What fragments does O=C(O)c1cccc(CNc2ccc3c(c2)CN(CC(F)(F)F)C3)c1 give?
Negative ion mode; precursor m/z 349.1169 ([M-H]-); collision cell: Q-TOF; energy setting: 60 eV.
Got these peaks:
• mz = 215.0803, relInt = 100.0
• mz = 140.0504, relInt = 66.1
• mz = 68.9966, relInt = 56.9
• mz = 130.0537, relInt = 37.7
• mz = 154.0538, relInt = 36.2
• mz = 104.0509, relInt = 22.2
• mz = 167.0619, relInt = 21.5
• mz = 143.0624, relInt = 17.1
• mz = 120.0812, relInt = 14.9
• mz = 145.0790, relInt = 13.5
• mz = 155.0624, relInt = 13.3
• mz = 193.0588, relInt = 11.6
Ion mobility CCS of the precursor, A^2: 183.3
